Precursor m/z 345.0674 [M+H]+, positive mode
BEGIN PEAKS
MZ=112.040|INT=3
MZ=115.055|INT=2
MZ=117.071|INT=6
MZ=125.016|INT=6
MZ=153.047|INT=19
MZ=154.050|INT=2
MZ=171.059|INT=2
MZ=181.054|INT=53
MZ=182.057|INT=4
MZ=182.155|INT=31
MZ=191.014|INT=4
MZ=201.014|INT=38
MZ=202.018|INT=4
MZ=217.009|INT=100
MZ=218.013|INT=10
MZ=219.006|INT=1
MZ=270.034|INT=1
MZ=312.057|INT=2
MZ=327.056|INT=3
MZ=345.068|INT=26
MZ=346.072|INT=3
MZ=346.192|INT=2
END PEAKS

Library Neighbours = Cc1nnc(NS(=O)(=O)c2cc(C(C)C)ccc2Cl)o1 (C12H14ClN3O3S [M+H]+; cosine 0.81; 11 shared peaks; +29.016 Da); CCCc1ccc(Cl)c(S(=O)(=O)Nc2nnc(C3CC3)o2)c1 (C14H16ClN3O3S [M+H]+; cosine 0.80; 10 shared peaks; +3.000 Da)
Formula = C14H17ClN2O4S
Fragments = 217.009 C9H10ClO2S+; 201.014 C9H10ClOS+; 153.047 C9H10Cl+; 125.016 C7H6Cl+; 117.071 C9H9+
Smiles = CC(C)c1ccc(Cl)c(S(=O)(=O)NC2CC(=O)N(C)C2=O)c1
Name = 2-chloro-N-(1-methyl-2,5-dioxopyrrolidin-3-yl)-5-(propan-2-yl)benzene-1-sulfonamide
Instrument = Bruker timsTOF Pro 2
Collision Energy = 20 eV
Ccs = 187.1
